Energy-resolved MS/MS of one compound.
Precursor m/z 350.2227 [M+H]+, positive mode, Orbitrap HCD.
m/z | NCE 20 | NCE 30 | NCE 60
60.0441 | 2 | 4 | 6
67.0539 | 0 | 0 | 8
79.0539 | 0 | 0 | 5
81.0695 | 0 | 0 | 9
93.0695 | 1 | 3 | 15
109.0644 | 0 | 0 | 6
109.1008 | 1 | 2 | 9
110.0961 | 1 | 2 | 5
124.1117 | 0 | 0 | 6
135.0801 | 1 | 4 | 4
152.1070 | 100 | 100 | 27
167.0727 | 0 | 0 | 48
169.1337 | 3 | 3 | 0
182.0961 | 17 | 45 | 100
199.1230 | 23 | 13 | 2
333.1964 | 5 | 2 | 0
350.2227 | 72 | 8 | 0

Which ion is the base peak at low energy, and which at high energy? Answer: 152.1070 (C9H14NO+) and 182.0961 (C13H12N+), respectively.
fragments	199.1230 C13H15N2+, 182.0961 C13H12N+, 167.0727 C12H9N+, 152.1070 C9H14NO+, 93.0695 C7H9+
formula	C22H27N3O
smiles	CC(NC(=O)CC1CC2CCC(C1)N2)c1ccc(-c2ccncc2)cc1
